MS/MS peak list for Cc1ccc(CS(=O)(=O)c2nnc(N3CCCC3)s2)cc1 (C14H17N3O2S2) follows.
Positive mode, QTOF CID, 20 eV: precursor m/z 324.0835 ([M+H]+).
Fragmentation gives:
above 30% of base peak: 105.070 260.122. 5-30%: 97.077 156.060 324.084. below 5%: 168.060 220.021.
